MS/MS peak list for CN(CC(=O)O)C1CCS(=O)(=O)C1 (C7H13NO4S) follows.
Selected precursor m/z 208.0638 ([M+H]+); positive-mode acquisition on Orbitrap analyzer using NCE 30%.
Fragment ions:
m/z | abundance
44.049 | 57
55.054 | 66
128.070 | 45
162.058 | 999
208.064 | 45
